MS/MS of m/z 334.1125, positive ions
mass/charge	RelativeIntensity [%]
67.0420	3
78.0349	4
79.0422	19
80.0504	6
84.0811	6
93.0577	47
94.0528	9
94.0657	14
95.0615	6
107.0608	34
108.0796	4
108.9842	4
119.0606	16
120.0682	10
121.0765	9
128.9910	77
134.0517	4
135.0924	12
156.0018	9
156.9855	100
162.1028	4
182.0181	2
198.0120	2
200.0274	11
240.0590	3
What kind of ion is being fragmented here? [M+H]+. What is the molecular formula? C17H17ClFN3O. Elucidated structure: CC1CN(c2ccncc2)CCN1C(=O)c1cc(F)cc(Cl)c1. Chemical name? 1-(3-chloro-5-fluorobenzoyl)-2-methyl-4-(pyridin-4-yl)piperazine. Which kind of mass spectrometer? Bruker timsTOF Pro 2. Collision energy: 60 eV. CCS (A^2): 180.3.
